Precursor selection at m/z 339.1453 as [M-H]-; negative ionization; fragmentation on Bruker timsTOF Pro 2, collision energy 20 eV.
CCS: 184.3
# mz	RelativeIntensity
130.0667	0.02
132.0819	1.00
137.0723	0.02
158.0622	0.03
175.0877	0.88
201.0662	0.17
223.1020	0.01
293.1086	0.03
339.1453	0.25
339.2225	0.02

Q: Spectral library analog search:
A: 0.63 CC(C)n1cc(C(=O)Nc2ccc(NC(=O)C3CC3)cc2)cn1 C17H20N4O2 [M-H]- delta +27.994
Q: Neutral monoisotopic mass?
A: 340.1535
Q: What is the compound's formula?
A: C18H20N4O3
Q: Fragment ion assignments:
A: 201.0662 C11H9N2O2-; 175.0877 C10H11N2O-; 132.0819 C9H10N-
Q: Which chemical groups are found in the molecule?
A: lactam; urea; benzene ring; pyridine; piperazine
Q: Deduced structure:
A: CCOc1ncccc1NC(=O)N1CC(=O)NCC1c1ccccc1
